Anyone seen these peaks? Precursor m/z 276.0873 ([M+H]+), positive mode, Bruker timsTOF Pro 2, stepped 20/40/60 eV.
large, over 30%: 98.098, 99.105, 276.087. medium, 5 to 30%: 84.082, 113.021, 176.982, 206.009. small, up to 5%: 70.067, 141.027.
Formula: C12H15F2NO2S
Identify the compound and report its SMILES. C1CC(C)CCN1S(=O)(=O)c1ccc(F)c(F)c1
Putative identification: 1-(3,4-difluorobenzenesulfonyl)-4-methylpiperidine
